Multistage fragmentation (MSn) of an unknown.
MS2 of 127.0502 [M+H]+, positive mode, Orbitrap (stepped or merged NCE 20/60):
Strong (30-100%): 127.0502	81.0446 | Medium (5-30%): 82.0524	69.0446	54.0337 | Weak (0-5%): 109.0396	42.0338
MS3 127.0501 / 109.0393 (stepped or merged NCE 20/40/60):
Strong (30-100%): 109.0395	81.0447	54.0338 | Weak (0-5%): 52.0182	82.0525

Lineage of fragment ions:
C5H7N2O2+, minus H2O gives C5H5N2O+
1. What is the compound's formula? C5H6N2O2
2. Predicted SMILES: O=C(O)Cn1ccnc1
3. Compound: 1-Imidazoleacetic acid
